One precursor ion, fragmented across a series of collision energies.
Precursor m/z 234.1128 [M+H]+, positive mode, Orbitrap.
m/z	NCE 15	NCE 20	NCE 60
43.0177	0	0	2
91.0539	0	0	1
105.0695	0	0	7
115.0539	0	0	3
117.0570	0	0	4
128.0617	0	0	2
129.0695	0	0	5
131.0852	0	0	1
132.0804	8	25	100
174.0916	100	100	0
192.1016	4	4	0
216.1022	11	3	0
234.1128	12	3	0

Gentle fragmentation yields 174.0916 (C11H12NO+) as the main ion, while stronger fragmentation makes 132.0804 (C9H10N+) the main ion.
{"fragments": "216.1022 C13H14NO2+, 174.0916 C11H12NO+, 132.0804 C9H10N+", "formula": "C13H15NO3", "smiles": "CC(=O)N1CCc2ccccc2C1CC(=O)O"}
